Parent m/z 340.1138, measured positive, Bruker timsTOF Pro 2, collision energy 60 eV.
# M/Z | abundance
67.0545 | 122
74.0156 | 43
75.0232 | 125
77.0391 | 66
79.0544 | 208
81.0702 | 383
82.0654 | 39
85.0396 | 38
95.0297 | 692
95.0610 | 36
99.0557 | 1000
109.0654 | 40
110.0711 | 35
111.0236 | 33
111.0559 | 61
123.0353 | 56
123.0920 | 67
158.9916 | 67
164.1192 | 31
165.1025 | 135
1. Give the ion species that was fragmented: [M+H]+
2. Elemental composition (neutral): C15H18FN3O3S
3. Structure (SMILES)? Cc1nnc(CC2CCC(NS(=O)(=O)c3ccccc3F)C2)o1
